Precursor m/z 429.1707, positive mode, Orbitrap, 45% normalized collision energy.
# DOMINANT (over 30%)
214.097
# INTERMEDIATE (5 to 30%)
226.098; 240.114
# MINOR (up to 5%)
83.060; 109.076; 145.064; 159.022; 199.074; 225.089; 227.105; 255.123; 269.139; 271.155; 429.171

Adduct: [M+H]+
Formula: C20H24N6O3S
Precursor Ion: C20H25N6O3S+
Fragments: 240.114 C14H14N3O+; 226.098 C13H12N3O+; 214.097 C12H12N3O+
Rdbe: 12
Groups: methoxy; sulfonamide; benzene ring; pyrazole
Smiles: COc1ccccc1-c1ccc(N2CC(N(C)S(=O)(=O)c3c(C)n[nH]c3C)C2)nn1
